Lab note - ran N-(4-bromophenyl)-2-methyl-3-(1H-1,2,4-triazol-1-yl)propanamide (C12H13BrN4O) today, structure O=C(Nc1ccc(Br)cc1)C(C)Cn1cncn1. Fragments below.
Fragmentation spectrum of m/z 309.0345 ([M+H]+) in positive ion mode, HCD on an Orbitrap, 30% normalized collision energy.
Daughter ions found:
m/e	240.002	197.955	309.035	169.960	70.040	69.033	161.083
int	1.000	0.284	0.081	0.062	0.033	0.029	0.025
